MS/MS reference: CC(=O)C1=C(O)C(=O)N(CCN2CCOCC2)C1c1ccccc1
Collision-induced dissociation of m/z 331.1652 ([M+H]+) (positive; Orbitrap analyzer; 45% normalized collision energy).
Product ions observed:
331.1652 10 C18H23N2O4+
244.0968 88 C14H14NO3+
228.1019 14 C14H14NO2+
216.1019 21 C13H14NO2+
202.0861 45 C12H12NO2+
201.0783 56 C12H11NO2+
200.1068 15 C13H14NO+
173.0597 100 C11H9O2+
131.0490 57 C9H7O+
114.0912 91 C6H12NO+
100.0755 38 C5H10NO+
72.0442 15 C3H6NO+
